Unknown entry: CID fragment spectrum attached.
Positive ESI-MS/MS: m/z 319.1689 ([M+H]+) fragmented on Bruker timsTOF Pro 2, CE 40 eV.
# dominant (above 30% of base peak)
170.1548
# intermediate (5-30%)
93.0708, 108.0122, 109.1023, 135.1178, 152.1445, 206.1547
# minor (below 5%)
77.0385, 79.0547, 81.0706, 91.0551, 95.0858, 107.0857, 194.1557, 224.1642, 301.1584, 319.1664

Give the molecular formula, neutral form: C14H26N2O4S
Annotation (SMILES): CS(=O)(=O)NCCC(=O)N1CC2(CCCC2)CCC1CO
